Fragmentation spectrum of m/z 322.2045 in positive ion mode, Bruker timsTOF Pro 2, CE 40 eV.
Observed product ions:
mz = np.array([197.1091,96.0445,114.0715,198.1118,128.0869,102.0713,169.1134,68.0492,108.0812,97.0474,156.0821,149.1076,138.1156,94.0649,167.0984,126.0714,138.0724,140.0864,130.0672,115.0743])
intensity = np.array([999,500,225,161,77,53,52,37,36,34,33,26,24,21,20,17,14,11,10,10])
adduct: [M+H]+
formula: C16H24FN5O
groups: tertiary amine; pyrrolidine; imidazole
smiles: Cc1cc(CN2CC(F)CC2CN(C)CCn2ccnc2)on1
